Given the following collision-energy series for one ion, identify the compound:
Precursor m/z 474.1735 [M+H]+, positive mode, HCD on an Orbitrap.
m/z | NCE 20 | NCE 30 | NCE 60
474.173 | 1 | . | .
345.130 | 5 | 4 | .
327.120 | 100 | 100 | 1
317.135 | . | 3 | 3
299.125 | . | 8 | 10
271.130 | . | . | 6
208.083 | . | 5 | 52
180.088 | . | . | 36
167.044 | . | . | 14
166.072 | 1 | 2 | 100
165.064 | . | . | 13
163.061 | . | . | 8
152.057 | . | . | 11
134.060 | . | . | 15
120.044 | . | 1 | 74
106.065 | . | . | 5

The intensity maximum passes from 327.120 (C15H15N6O3+) at low energy to 166.072 (C6H8N5O+) at high energy.
Q: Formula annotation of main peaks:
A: 327.120 C15H15N6O3+, 299.125 C14H15N6O2+, 208.083 C8H10N5O2+, 180.088 C7H10N5O+, 167.044 C5H5N5O2+, 166.072 C6H8N5O+, 165.064 C6H7N5O+, 152.057 C5H6N5O+
Q: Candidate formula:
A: C20H23N7O7
Q: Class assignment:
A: Organoheterocyclic compounds > Pteridines and derivatives > Pterins and derivatives
Q: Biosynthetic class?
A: Alkaloids / Pseudoalkaloids
Q: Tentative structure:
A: Nc1nc(=O)c2c([nH]1)NCC(CNc1ccc(C(=O)NC(CCC(=O)O)C(=O)O)cc1)N2C=O
Q: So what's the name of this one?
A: Calcium levofolinate
Q: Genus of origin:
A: Homo
